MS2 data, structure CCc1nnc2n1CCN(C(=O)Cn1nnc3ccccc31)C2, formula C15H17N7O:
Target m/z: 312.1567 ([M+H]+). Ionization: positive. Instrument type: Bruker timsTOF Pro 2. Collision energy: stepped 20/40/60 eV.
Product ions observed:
m/z 77.0387 (0.05); m/z 98.0714 (0.07); m/z 110.0716 (0.08); m/z 111.0792 (0.07); m/z 124.0873 (0.27); m/z 151.0983 (1.00);
m/z 153.1128 (0.06); m/z 187.0885 (0.04); m/z 194.1167 (0.13); m/z 213.1135 (0.05); m/z 284.1510 (0.21); m/z 312.1571 (0.63)
CCS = 167.4
